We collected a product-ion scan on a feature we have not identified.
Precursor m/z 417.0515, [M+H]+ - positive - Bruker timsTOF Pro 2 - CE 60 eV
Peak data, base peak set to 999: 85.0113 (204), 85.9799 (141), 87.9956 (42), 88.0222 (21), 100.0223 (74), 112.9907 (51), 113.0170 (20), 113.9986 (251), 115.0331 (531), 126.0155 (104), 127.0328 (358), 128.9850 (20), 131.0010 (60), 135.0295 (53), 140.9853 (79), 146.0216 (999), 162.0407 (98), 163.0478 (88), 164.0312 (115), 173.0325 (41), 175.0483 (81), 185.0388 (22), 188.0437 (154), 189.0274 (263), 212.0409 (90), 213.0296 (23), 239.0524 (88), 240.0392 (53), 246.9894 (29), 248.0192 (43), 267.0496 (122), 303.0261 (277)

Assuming [M+H]+, subtracting the adduct gives 417.0515 - 1.0073 = 416.0442 Da for the neutral.
Of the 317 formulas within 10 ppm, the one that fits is C15H12ClF3N6OS (+2.0 ppm, RDBE 11).
Explaining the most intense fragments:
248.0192 C9H6ClF3N3+, loss of C6H7N3OS
146.0216 C6H3F3N+, loss of C9H10ClN5OS
140.9853 C5H2ClN2O+, loss of C10H11F3N4S
131.0010 C4H4ClN2O+, loss of C11H9F3N4S
127.0328 C5H7N2S+, loss of C10H6ClF3N4O
126.0155 C6H2F2N+, loss of C9H11ClFN5OS
112.9907 C4H2ClN2+, loss of C11H11F3N4OS
Annotation: Nc1nc(CCNc2cnn(-c3ccc(C(F)(F)F)cn3)c(=O)c2Cl)cs1, C15H12ClF3N6OS
Heads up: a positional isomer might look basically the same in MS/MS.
